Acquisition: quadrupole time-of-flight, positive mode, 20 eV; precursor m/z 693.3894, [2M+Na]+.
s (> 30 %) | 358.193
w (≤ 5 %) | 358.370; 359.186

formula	C18H26FN3O2
rdbe	7
